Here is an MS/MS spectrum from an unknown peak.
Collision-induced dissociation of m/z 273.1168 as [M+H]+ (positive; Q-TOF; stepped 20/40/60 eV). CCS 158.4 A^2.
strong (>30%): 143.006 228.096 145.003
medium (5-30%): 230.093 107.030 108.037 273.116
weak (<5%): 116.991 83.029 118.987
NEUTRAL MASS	272.1092
PRECURSOR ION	C13H19ClFN2O+
FRAGMENTS	228.096 C12H16ClFN+; 143.006 C7H5ClF+; 107.030 C7H4F+
NEUTRAL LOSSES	CH3NO (formamide (or NH3 + CO)) to 228.096
FORMULA	C13H18ClFN2O
RDBE	5
GROUPS	amide, secondary amine, benzene ring, aryl fluoride, aryl chloride
SMILES	CC(C)(C)C(NCc1cc(F)ccc1Cl)C(N)=O
